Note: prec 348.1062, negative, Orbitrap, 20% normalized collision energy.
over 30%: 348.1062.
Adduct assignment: [M-H]-
Formula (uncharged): C21H19NO2S
Key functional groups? aniline nitrogen; sulfonamide; benzene ring
Proposed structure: Cc1cc(C)cc(NS(=O)(=O)c2ccc3c(c2)Cc2ccccc2-3)c1
